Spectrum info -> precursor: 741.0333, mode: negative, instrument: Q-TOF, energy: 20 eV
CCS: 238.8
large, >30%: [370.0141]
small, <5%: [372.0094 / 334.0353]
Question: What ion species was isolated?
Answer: [2M-H]-
Question: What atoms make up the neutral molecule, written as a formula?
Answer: C13H13ClF3NO4S
